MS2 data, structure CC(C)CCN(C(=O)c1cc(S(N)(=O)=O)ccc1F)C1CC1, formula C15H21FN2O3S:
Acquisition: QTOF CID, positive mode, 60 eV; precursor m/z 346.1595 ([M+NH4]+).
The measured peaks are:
69.070 64 C5H9+
70.065 31 C4H8N+
71.073 38 C4H9N+
83.086 43 C6H11+
84.081 493 C5H10N+
89.039 104
90.046 111
91.054 705 C7H7+
98.060 62 C5H8NO+
98.097 999 C6H12N+
100.112 437 C6H14N+
102.001 86
116.050 222
117.057 370
119.049 703 C8H7O+
126.092 69 C7H12NO+
126.128 785 C8H16N+
130.069 58
140.107 154 C8H14NO+
154.123 55 C9H16NO+
